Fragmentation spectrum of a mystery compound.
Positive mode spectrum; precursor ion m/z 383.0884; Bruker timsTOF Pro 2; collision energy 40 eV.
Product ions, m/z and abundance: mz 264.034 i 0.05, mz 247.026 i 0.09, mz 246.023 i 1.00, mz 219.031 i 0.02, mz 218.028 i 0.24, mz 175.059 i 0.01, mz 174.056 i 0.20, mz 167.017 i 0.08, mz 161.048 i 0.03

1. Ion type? [M+H]+
2. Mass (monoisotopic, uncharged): 382.0799
3. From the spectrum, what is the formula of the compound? C17H16F2N2O4S
4. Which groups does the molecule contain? amide, benzene ring, pyrrolidine, thiazole
5. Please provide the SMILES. O=C(c1csc(-c2ccc3c(c2)OCCO3)n1)N1CCC(OC(F)F)C1
